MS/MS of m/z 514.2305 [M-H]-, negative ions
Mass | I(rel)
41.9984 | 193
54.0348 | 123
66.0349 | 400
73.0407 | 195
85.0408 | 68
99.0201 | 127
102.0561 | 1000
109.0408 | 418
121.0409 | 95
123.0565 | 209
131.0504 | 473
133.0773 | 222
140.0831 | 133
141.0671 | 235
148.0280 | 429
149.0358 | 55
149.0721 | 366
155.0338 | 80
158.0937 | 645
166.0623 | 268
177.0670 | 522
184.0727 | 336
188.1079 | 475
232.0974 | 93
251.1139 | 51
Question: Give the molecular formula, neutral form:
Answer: C25H33N5O7
Question: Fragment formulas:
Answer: 188.1079 C12H14NO-, 177.0670 C9H9N2O2-, 158.0937 C6H12N3O2-, 131.0504 C9H7O-, 102.0561 C4H8NO2-
Question: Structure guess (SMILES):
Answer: CCC(NC(=O)CC(NC(=O)C(CO)NC(=O)C(CC)NC(=O)c1ccc[nH]1)c1ccccc1)C(=O)O
Question: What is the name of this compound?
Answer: Asterinin D
Question: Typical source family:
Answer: Asteraceae
Question: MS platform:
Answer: Orbitrap ID-X
Question: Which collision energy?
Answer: 60% (normalized)
